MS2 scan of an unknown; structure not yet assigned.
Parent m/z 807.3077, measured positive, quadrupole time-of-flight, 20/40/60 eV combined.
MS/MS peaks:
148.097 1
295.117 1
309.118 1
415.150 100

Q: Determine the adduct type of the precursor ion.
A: [2M+Na]+
Q: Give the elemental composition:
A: C20H20N6O3
Q: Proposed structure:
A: COc1ccc(C2C(C(=O)Nc3ccccn3)=C(C)Nc3ncnn32)cc1OC
